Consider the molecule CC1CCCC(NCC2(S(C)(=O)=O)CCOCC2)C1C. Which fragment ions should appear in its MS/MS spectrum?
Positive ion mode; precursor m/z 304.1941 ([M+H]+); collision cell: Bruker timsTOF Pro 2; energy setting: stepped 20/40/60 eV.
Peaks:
67.054 4 "C5H7+"
69.070 17 "C5H9+"
79.054 3 "C6H7+"
97.065 25 "C6H9O+"
111.117 9 "C8H15+"
114.092 23 "C6H12NO+"
194.085 29 "C7H16NO3S+"
304.195 100 "C15H30NO3S+"
Ion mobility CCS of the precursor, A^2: 168.6
